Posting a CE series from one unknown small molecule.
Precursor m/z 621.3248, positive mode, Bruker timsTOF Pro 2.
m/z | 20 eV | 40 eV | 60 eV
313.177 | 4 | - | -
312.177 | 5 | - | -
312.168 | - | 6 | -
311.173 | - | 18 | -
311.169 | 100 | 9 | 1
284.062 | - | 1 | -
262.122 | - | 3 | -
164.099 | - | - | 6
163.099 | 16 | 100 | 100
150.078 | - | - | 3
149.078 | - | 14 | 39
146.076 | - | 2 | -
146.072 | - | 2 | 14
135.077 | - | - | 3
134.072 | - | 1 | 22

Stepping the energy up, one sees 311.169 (C18H20FN4+) lose its lead to 163.099 (C8H11N4+).
1. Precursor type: [2M+H]+
2. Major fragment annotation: 311.169 C18H20FN4+, 163.099 C8H11N4+, 149.078 C10H10F+, 146.072 C8H8N3+, 134.072 C7H8N3+
3. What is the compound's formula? C18H19FN4
4. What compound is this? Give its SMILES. Fc1ccc2c(c1)CCCC2NCCc1nnc2ccccn12
